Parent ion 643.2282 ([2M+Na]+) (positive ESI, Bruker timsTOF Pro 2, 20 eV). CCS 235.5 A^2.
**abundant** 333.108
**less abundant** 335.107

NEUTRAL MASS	310.1197
FORMULA	C14H19ClN4O2
RDBE	7
